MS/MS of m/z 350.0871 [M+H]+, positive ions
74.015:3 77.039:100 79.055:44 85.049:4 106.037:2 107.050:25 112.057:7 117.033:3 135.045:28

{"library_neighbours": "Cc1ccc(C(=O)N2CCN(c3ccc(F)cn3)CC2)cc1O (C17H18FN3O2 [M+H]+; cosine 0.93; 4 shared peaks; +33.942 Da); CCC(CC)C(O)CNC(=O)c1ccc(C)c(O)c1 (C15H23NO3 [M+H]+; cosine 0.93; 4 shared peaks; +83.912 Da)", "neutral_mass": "349.0796", "formula": "C14H17F2NO5S", "fragments": "135.045 C8H7O2+, 107.050 C7H7O+, 79.055 C6H7+, 77.039 C3H6FO+, 74.015 C6H2+", "groups": "carboxylic acid, alcohol, sulfonamide, benzene ring, piperidine", "name": "3-{[4,4-difluoro-3-(hydroxymethyl)piperidin-1-yl]sulfonyl}-2-methylbenzoic acid", "smiles": "O=S(=O)(c1cccc(C(=O)O)c1C)N1CCC(F)(F)C(CO)C1", "instrument": "Bruker timsTOF Pro 2", "collision_energy": "60 eV", "ccs": "167.7"}
